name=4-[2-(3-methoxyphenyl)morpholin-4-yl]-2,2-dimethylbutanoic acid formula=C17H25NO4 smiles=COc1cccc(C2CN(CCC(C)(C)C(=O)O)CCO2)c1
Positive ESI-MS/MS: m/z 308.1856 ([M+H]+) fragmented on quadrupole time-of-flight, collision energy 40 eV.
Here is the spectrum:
# Dominant (>30%)
115.0761 [C6H11O2+] 194.1187 [C11H16NO2+]
# Intermediate (5-30%)
72.0456 [C3H6NO+] 87.0819 [C5H11O+] 118.0662 [C8H8N+] 121.0655 [C8H9O+] 123.0813 [C8H11O+] 135.0810 [C9H11O+] 140.1078 [C8H14NO+] 144.0577 [C10H8O+] 149.0844 [C9H11NO+] 150.0916 [C9H12NO+] 161.0838 [C10H11NO+] 162.0918 [C10H12NO+] 176.1082 [C11H14NO+]
# Minor (<5%)
148.0772 [C9H10NO+]
